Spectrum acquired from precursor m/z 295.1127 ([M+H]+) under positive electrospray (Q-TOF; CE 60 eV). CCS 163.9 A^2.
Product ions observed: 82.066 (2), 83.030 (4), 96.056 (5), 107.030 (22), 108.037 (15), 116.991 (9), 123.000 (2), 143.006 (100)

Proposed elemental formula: C14H16ClFN4. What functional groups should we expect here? tertiary amine; benzene ring; piperidine; aryl fluoride; aryl chloride. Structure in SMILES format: Fc1ccc(Cl)cc1CN1CCC(c2nnc[nH]2)CC1.
